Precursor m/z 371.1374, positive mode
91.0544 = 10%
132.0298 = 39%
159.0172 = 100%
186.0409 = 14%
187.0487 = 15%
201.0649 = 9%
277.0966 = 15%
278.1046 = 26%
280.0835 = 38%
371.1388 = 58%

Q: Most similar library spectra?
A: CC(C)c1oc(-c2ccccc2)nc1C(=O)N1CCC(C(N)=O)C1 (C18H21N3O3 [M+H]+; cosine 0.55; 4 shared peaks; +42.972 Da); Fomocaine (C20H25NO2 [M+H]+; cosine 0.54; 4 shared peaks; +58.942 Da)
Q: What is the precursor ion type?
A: [M+Na]+
Q: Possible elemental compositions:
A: C16H23F3N2OS (-0.4 ppm), C12H22FN6O3P (+1.9 ppm), C21H20N2O3 (+2.3 ppm), C11H21FN8O2S (-3.0 ppm); 35 CHNOPSFCl formulas within 5 ppm
Q: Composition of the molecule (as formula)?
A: C21H20N2O3
Q: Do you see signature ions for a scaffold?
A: 91.0544 = benzyl/tropylium
Q: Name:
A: N-[3-(benzyloxy)-2-pyridinyl]-2-phenoxypropanamide
Q: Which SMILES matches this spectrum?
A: CC(Oc1ccccc1)C(=O)Nc1ncccc1OCc1ccccc1
Q: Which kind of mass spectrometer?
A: Orbitrap ID-X
Q: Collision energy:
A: 30% (normalized)
